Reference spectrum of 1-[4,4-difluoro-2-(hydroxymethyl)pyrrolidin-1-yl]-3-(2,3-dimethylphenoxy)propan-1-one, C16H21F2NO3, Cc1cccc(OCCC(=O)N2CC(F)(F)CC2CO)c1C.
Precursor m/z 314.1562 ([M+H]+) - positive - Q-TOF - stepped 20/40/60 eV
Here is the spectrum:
HIGH (above 30% of base peak) | 105.070	120.063	135.081	138.073	177.092	192.084	314.157
MID (5-30%) | 73.046	77.040	79.055	80.050	81.034	100.056	103.055	107.086
LOW (below 5%) | 123.081
Collision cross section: 170.1
